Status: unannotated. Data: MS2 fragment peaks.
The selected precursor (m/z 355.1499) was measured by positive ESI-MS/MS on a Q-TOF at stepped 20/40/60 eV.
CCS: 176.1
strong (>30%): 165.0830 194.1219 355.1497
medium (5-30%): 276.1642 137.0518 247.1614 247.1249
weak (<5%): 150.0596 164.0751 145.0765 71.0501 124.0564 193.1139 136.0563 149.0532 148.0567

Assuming [M+H]+, what neutral mass results? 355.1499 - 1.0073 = 354.1426 Da.
Accurate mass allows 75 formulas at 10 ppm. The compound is C17H23FN2O3S (+3.6 ppm, 7 rings plus double bonds).
Fragment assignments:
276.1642 C16H21FN2O+, loss of CH3O2S
247.1614 C15H20FN2+, loss of C2H4O3S
247.1249 C14H16FN2O+, loss of C3H8O2S
165.0830 C9H10FN2+, loss of C8H14O3S
164.0751 C6H14NO2S+, loss of C11H10FNO
150.0596 C5H12NO2S+, loss of C12H12FNO
145.0765 C9H9N2+, loss of C8H15FO3S
Everything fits CCCN1CCN(C(=O)C2(S(C)(=O)=O)CCC2)c2cc(F)ccc21, a C17H23FN2O3S molecule.
